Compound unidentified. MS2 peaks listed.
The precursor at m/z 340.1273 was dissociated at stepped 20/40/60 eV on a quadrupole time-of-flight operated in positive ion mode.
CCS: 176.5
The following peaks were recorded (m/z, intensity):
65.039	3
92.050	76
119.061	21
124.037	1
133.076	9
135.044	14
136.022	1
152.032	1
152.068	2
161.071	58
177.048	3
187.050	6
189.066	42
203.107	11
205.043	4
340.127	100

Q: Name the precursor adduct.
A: [M+H]+
Q: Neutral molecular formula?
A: C16H16F3N3O2
Q: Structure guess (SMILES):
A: Cc1ccc2ncc(C(=O)N(CC(F)(F)F)C3CCC3)c(=O)n2c1
Q: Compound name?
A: N-cyclobutyl-7-methyl-4-oxo-N-(2,2,2-trifluoroethyl)-4H-pyrido[1,2-a]pyrimidine-3-carboxamide
